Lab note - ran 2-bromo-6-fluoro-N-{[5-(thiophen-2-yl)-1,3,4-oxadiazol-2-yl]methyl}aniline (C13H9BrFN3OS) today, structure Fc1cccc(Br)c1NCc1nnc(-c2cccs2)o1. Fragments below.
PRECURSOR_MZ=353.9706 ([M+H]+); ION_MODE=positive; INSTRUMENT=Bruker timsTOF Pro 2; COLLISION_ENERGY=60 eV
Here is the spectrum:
75.0235	5
82.9960	3
95.0300	6
102.0347	4
103.0422	6
109.0105	11
110.0086	10
110.9905	100
122.0405	40
123.0486	13
153.0114	3
154.9501	21
201.9661	33
